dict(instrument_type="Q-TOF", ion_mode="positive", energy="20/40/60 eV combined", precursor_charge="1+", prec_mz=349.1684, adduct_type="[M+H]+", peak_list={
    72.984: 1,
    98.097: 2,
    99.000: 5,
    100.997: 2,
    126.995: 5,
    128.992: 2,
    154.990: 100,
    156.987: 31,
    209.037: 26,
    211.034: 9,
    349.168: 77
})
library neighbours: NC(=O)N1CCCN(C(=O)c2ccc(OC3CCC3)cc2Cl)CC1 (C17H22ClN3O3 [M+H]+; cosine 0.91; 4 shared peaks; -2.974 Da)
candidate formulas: C19H25ClN2O2 (+1.9 ppm), C12H27F2N2O5P (-4.1 ppm), C10H24N10S2 (-4.5 ppm), C11H26F2N4O4S (-9.1 ppm); 59 CHNOPSFCl formulas within 10 ppm
formula: C19H25ClN2O2
groups: amide; tertiary amine; benzene ring; pyrrolidine; aryl chloride
smiles: CN1C2CCC1CN(C(=O)c1ccc(OC3CCC3)cc1Cl)CC2
name: 3-(2-chloro-4-cyclobutoxybenzoyl)-9-methyl-3,9-diazabicyclo[4.2.1]nonane
